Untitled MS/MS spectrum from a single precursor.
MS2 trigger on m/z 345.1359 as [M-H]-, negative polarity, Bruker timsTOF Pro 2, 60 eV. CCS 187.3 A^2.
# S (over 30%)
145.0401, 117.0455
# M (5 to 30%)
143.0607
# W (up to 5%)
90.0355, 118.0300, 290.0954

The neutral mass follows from [M-H]- as 345.1359 + 1.0073 = 346.1432 Da.
Taking C20H18N4O2 from the 72 candidates at 10 ppm (+0.6 ppm error, RDBE 14).
Can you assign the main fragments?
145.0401 C8H5N2O-, loss of C12H12N2O
143.0607 C9H7N2-, loss of C11H10N2O2
117.0455 C7H5N2-, loss of C13H12N2O2
Product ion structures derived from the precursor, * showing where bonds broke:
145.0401 *c1n[nH]c2ccccc2c1=O
On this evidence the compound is N-(2-cyclopropyl-2,3-dihydro-1H-isoindol-4-yl)-4-oxo-1,4-dihydrocinnoline-3-carboxamide (C20H18N4O2), SMILES c1ccc2c(=O)c(C(=O)Nc3cccc4c3CN(C3CC3)C4)n[nH]c2c1.
